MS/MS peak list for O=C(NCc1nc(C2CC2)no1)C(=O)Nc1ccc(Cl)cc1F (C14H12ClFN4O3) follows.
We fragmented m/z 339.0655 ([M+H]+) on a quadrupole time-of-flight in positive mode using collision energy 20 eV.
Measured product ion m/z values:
strong (>30%): 83.060 [C4H7N2+] 229.018 [C9H7ClFN2O2+] 339.066 [C14H13ClFN4O3+]
medium (5-30%): 109.039 [C5H5N2O+] 111.056 123.056 140.083 146.018 [C6H6ClFN+] 166.061 [C7H8N3O2+] 171.997 [C7H4ClFNO+]
weak (<5%): 138.068
